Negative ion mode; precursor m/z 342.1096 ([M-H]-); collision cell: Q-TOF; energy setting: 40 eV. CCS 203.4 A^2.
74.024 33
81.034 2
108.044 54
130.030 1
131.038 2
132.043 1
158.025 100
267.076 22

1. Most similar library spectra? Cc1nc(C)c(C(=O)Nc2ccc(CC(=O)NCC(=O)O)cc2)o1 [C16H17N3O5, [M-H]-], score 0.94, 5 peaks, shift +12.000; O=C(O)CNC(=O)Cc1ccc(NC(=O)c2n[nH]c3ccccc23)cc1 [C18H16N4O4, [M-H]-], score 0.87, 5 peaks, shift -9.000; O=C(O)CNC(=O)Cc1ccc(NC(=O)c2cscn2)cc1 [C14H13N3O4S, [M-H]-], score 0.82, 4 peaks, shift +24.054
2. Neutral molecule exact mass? 343.1168
3. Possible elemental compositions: C17H17N3O5 (+0.2 ppm), C9H19ClF5N5O (-8.6 ppm), C13H27ClNO3PS (+9.0 ppm), C10H17F4N7S (-9.8 ppm); 72 CHNOPSFCl formulas within 10 ppm
4. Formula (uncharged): C17H17N3O5
5. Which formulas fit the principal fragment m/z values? 267.076 C15H11N2O3-, 158.025 C9H4NO2-, 108.044 C6H6NO-, 74.024 C2H4NO2-
6. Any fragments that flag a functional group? 74.024 = glycinate
7. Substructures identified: carboxylic acid; amide; benzene ring; pyridine
8. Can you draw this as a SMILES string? Cn1c(C(=O)Nc2ccc(CC(=O)NCC(=O)O)cc2)cccc1=O
